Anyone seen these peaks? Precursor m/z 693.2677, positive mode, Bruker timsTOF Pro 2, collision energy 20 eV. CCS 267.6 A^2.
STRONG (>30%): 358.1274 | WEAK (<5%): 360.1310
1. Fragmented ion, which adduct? [2M+Na]+
2. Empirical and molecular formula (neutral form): C18H17N5O2
3. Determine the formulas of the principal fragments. 358.1274 C18H17N5NaO2+
